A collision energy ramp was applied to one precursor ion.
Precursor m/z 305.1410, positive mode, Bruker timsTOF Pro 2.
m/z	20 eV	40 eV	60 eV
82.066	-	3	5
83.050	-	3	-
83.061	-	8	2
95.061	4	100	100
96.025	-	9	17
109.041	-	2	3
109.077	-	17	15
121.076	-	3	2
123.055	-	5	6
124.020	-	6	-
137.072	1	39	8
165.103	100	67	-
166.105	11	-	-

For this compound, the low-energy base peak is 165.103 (C9H13N2O+) and the high-energy base peak is 95.061 (C5H7N2+).
Note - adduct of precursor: [M+H]+
For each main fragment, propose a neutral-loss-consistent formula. 165.103 C9H13N2O+, 109.077 C6H9N2+, 96.025 C5H3FN+, 95.061 C5H7N2+
What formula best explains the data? C15H17FN4O2
Tentative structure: Cn1cc(C2OCCCC2NC(=O)c2ccc(F)cn2)cn1
